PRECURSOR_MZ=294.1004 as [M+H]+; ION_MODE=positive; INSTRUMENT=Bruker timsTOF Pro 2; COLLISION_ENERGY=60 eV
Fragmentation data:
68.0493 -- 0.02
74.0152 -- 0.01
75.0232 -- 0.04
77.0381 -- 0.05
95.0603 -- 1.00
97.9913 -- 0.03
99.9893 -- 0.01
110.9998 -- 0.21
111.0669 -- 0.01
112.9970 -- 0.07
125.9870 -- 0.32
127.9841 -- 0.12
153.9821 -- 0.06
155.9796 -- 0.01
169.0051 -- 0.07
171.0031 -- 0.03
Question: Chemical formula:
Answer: C14H16ClN3O2
Question: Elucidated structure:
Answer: COc1ccc(Cl)cc1C(=O)N(C)Cc1cnn(C)c1
Question: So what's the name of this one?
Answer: 5-chloro-2-methoxy-N-methyl-N-[(1-methyl-1H-pyrazol-4-yl)methyl]benzamide
